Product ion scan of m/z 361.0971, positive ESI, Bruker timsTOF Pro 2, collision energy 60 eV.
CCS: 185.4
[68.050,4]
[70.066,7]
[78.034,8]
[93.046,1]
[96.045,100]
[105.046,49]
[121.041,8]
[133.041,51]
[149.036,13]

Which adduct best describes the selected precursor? [M+H]+. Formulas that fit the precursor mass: C16H16N4O4S (+1.7 ppm), C13H23ClF2N2OS2 (-2.8 ppm), C15H21ClN2O4S (-3.4 ppm), C13H20N4O4S2 (-7.7 ppm); 120 CHNOPSFCl formulas within 10 ppm. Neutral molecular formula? C16H16N4O4S. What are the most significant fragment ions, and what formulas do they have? 133.041 C7H5N2O+; 105.046 C6H5N2+; 96.045 C5H6NO+; 78.034 C5H4N+; 70.066 C4H8N+. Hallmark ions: 70.066 = pyrrolinium (proline/pyrrolidine immonium). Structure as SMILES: O=c1[nH]c2ccc(S(=O)(=O)N3CCC(Oc4cccnc4)C3)cc2[nH]1. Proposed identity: 5-{[3-(pyridin-3-yloxy)pyrrolidin-1-yl]sulfonyl}-2,3-dihydro-1H-1,3-benzodiazol-2-one.
